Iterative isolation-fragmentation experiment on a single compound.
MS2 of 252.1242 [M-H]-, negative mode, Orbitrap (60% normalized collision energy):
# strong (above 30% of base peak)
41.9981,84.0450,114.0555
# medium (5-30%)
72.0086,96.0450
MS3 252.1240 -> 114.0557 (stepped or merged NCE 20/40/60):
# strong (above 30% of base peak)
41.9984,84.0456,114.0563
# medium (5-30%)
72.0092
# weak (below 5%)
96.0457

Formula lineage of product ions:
C13H18NO4- -(C8H10O2)-> C5H8NO2-
Q: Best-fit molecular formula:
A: C13H19NO4
Q: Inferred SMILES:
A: O=C(NC1C2CCC(C2)C1C(=O)O)C1CCCO1
